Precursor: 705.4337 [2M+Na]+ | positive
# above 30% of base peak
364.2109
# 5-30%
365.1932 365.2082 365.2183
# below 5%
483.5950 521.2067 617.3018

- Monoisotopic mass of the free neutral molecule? 341.2216
- What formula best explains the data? C19H27N5O
- For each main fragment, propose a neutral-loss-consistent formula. 364.2109 C19H27N5NaO+
- Instrument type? Bruker timsTOF Pro 2
- Energy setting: 40 eV
- CCS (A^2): 265.6
